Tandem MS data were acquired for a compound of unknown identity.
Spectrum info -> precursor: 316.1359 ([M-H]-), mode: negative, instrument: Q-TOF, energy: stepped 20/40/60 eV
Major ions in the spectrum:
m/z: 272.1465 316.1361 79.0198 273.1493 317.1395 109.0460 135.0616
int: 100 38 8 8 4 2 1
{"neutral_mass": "317.1427", "precursor_ion": "C18H19FNO3-", "formula": "C18H20FNO3", "name": "2-({4-[(3-fluorophenyl)methyl]piperidin-1-yl}methyl)furan-3-carboxylic acid", "smiles": "c1c(F)cccc1CC1CCN(Cc2occc2C(=O)O)CC1"}
